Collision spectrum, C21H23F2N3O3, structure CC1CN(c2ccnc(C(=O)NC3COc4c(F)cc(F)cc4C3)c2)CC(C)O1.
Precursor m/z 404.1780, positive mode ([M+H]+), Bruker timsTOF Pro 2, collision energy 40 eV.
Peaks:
+++, above 30% of base peak: 191.1185 | ++, 5-30%: 141.0517 [C8H7F2+]; 169.0466 [C9H7F2O+]; 209.1291; 218.1293 [C12H16N3O+]; 404.1787 [C21H24F2N3O3+] | +, below 5%: 219.1268
